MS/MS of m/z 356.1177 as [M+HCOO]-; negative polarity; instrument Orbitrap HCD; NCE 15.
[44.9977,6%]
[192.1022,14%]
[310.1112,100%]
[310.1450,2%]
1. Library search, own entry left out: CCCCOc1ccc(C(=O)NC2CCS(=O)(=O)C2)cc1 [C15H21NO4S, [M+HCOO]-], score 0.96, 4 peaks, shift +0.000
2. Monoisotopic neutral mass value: 311.1191
3. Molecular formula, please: C15H21NO4S
4. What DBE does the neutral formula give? 6
5. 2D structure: CC(C)c1ccc(OCC(=O)NC2CCS(=O)(=O)C2)cc1
